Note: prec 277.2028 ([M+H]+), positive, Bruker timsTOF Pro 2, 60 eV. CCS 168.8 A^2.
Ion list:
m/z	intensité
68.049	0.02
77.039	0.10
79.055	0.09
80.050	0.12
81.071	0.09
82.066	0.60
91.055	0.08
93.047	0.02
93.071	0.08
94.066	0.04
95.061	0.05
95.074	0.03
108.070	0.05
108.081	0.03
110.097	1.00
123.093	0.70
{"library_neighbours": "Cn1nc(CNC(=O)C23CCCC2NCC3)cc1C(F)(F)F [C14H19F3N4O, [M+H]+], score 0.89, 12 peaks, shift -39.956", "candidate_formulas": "C15H24N4O (+1.9 ppm), C15H32S2 (+3.6 ppm), C8H21FN10 (+7.4 ppm); 7 CHNOPSFCl formulas within 10 ppm", "formula": "C15H24N4O", "smiles": "Cc1cc(CCNC(=O)C23CCCC2NCC3)nn1C"}
